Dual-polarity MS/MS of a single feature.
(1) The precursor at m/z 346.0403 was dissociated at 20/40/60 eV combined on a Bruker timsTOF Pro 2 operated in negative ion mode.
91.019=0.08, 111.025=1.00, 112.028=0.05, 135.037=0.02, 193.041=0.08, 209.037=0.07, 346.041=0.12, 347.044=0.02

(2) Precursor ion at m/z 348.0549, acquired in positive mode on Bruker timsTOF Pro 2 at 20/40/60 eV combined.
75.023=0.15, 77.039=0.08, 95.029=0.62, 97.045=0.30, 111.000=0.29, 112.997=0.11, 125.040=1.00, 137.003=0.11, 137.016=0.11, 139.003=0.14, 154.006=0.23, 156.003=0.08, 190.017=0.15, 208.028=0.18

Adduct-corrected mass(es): 347.0476 from 346.0403 as [M-H]-, 347.0476 from 348.0549 as [M+H]+.
Question: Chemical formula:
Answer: C16H11ClFN3O3
Question: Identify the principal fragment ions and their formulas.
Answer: from the [M-H]- precursor, 111.025 C6H4FO-, 91.019 C6H3O-
Question: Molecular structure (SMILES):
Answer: O=C(COc1ccc(F)cc1)Nc1nonc1-c1ccc(Cl)cc1
